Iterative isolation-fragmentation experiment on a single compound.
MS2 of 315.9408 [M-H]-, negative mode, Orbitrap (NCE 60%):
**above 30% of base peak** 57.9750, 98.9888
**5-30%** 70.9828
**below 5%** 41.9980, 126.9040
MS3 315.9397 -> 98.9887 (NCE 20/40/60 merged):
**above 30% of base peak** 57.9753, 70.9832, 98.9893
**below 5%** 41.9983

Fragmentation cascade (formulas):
C9H7IN3S- -(C7H6I)-> C2HN3S-
Question: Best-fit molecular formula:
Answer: C9H8IN3S
Question: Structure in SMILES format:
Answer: c1(CSc2ncn[nH]2)ccc(I)cc1
